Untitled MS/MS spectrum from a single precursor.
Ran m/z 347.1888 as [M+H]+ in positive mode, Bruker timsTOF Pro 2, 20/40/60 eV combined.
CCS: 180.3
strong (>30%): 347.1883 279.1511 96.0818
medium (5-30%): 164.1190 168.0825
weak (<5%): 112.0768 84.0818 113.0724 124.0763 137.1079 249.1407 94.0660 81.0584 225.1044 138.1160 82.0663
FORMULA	C18H23FN4O2
SMILES	c1cc(F)cc(OCCNC(=O)CN2CCCC2Cn2cccn2)c1
